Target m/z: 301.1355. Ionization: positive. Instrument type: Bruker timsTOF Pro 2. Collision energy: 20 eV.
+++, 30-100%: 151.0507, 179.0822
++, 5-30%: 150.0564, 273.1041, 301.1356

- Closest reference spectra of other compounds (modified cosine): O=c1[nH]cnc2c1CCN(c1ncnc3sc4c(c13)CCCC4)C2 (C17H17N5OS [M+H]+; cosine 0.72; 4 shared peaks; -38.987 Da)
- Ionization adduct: [M+H]+
- Formulas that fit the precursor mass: C17H17FN2O2 (+2.7 ppm), C15H22FO3P (-2.8 ppm), C7H18F2N8OS (-3.4 ppm), C20H16N2O (+6.5 ppm), C13H23ClF2O3 (-7.2 ppm); 34 CHNOPSFCl formulas within 10 ppm
- Write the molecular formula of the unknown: C17H17FN2O2
- What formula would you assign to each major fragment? 273.1041 C15H14FN2O2+, 179.0822 C9H11N2O2+, 151.0507 C7H7N2O2+, 150.0564 C8H8NO2+
- Please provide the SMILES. CCOc1ccc(C(=O)N2CCC2c2ccc(F)cc2)cn1
- Substance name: 2-ethoxy-5-[2-(4-fluorophenyl)azetidine-1-carbonyl]pyridine
